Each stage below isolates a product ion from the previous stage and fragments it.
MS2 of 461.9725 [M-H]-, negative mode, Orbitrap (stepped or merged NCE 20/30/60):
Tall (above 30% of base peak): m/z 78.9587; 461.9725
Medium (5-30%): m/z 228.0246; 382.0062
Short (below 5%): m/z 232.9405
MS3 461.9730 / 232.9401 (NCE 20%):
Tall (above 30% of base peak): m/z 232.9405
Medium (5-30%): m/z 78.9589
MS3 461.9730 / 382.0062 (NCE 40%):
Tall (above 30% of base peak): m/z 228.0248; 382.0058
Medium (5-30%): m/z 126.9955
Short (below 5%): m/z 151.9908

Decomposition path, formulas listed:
C15H8ClF6NO5P-, minus CHClO2 gives C14H7F6NO3P-
{"formula": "C15H9ClF6NO5P", "smiles": "O=C(Nc1cc(C(F)(F)F)cc(C(F)(F)F)c1)c1cc(Cl)ccc1OP(=O)(O)O"}
